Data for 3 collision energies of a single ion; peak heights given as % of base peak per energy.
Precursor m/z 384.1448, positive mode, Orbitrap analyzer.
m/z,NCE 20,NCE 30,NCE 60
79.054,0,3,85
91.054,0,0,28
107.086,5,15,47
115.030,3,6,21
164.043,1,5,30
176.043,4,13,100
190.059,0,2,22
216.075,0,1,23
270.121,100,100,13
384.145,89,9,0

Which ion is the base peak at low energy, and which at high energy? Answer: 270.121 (C13H15F3N3+) and 176.043 (C6H5F3N3+), respectively.
ADDUCT: [M+H]+
FRAGMENTS: 270.121 C13H15F3N3+, 216.075 C9H9F3N3+, 190.059 C7H7F3N3+, 176.043 C6H5F3N3+, 164.043 C5H5F3N3+, 115.030 C4H4FN2O+, 107.086 C8H11+, 91.054 C7H7+
FORMULA: C17H17F4N5O
SMILES: Fc1cnc(OCC23CCCC2CN(c2ccc(C(F)(F)F)nn2)C3)nc1
NAME: 3-(3a-{[(5-fluoropyrimidin-2-yl)oxy]methyl}-octahydrocyclopenta[c]pyrrol-2-yl)-6-(trifluoromethyl)pyridazine
